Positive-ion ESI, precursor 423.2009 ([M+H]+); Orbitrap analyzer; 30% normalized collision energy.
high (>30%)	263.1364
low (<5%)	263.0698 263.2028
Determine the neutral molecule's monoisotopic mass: 422.1930. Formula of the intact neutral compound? C21H25F3N4O2. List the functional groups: lactam, tertiary amine, benzene ring, piperidine, pyrimidine, trifluoromethyl. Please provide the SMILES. Cc1nc2ccccc2c(=O)n1CC1CCN(C2CCN(CC(F)(F)F)C2=O)CC1.
